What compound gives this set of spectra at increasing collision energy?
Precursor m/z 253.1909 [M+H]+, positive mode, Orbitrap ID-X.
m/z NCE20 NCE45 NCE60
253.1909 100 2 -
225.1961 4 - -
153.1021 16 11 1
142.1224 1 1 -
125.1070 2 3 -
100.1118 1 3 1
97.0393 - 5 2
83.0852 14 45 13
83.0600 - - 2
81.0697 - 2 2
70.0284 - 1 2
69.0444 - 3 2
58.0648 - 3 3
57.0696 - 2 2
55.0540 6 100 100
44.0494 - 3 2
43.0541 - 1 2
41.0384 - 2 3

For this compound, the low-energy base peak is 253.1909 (C14H25N2O2+) and the high-energy base peak is 55.0540 (C4H7+).
{"fragments": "153.1021 C8H13N2O+, 83.0852 C6H11+, 55.0540 C4H7+", "formula": "C14H24N2O2", "smiles": "CC(C)CC1COC(C2=NC(CC(C)C)CO2)=N1"}
